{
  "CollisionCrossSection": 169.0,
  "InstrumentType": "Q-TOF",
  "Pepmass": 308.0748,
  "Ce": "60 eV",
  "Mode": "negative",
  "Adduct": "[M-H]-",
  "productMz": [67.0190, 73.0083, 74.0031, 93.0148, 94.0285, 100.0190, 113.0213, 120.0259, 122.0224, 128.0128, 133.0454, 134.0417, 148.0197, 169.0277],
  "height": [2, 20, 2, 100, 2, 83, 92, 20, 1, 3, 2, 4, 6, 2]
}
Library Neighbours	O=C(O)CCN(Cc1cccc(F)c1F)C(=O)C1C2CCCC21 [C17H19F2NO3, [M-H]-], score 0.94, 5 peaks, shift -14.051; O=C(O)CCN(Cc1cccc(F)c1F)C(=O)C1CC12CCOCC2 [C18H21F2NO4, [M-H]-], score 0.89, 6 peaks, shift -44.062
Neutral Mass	309.0813
Candidate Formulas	C7H15ClF3N5O3 (+1.7 ppm), C15H13F2NO4 (+2.6 ppm), C11H15N7S2 (-3.1 ppm), C10H13F6NO3 (+6.8 ppm); 51 CHNOPSFCl formulas within 10 ppm
Formula	C15H13F2NO4
Name	3-{N-[(2,3-difluorophenyl)methyl]-1-(furan-3-yl)formamido}propanoic acid
Smiles	O=C(O)CCN(Cc1cccc(F)c1F)C(=O)c1ccoc1
